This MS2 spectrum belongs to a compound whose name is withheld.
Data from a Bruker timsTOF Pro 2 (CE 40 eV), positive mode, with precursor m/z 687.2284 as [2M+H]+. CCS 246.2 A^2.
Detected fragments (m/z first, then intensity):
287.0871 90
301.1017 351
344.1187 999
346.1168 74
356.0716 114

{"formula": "C16H17N5O2S", "smiles": "Cc1ccc(C)c(S(=O)(=O)Nc2cccc(-c3nnnn3C)c2)c1"}
